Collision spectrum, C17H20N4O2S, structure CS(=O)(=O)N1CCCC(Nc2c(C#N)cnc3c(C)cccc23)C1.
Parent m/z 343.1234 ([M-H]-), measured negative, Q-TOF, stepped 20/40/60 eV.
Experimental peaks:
265.1466:100[C16H17N4-] 343.1238:55[C17H19N4O2S-] 182.0731:22[C11H8N3-] 167.0617:6[C11H7N2-] 181.0644:3
CCS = 180.2
